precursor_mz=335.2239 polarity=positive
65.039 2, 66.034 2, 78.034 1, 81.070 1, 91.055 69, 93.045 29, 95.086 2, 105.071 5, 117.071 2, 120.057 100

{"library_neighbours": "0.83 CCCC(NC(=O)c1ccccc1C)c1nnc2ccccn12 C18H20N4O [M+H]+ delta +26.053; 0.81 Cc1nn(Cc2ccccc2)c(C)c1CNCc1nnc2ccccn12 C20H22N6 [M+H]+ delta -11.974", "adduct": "[M+H]+", "formula": "C21H26N4", "precursor_ion": "C21H27N4+", "fragments": "120.057 C6H6N3+, 105.071 C8H9+, 91.055 C7H7+", "rdbe": "11", "groups": "secondary amine; benzene ring; pyridine", "name": "[cyclohexyl(phenyl)methyl](1-{[1,2,4]triazolo[4,3-a]pyridin-3-yl}ethyl)amine", "smiles": "CC(NC(c1ccccc1)C1CCCCC1)c1nnc2ccccn12", "instrument": "Bruker timsTOF Pro 2", "collision_energy": "60 eV", "ccs": "181.0"}
